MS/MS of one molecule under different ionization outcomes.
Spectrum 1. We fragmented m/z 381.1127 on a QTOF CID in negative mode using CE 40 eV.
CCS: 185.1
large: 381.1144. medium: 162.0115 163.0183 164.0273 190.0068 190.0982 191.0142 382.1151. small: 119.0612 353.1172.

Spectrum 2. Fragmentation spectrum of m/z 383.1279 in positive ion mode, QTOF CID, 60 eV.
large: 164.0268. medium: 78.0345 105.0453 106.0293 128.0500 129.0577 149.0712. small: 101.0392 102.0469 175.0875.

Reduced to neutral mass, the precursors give 382.1200 from 381.1127 as [M-H]-, 382.1206 from 383.1279 as [M+H]+.
1. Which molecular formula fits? C20H19ClN4O2
2. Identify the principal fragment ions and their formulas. from the [M+H]+ precursor, 164.0268 C9H7ClN+, 149.0712 C8H9N2O+, 128.0500 C9H6N+, 105.0453 C6H5N2+, 78.0345 C5H4N+
3. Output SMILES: O=C(Cc1c[nH]c2cccc(Cl)c12)N1CCN(C(=O)c2ccccn2)CC1
